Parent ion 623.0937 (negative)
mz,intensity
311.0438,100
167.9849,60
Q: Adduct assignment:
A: [2M-H]-
Q: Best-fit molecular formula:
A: C9H11F3N4O3S
Q: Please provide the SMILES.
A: O=C(Nc1nnc(C(F)(F)F)s1)NC1(CO)CCOC1
Q: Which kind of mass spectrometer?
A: Bruker timsTOF Pro 2
Q: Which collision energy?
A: 40 eV
Q: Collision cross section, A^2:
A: 230.0
